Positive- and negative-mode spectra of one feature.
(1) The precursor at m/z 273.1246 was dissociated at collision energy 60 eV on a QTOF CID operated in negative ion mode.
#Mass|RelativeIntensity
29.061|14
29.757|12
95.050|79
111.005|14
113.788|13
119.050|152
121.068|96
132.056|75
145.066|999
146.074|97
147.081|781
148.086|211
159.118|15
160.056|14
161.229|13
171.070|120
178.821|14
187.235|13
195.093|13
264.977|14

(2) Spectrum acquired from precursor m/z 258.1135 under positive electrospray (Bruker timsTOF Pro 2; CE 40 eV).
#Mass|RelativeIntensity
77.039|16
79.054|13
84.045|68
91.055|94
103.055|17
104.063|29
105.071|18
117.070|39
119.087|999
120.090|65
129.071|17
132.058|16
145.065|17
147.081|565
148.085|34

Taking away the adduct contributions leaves 274.1319 from 273.1246 as [M-H]-; 274.1328 from 258.1135 as [M+H-NH3]+.
{"formula": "C15H18N2O3", "fragments": "from the [M+H-NH3]+ precursor, 147.081 C10H11O+, 119.087 C9H11+, 117.070 C9H9+, 91.055 C7H7+, 84.045 C4H6NO+", "name": "N-(1-carbamoylcyclopropyl)-5,6-dimethyl-2,3-dihydro-1-benzofuran-3-carboxamide", "smiles": "Cc1cc2c(cc1C)C(C(=O)NC1(C(N)=O)CC1)CO2"}
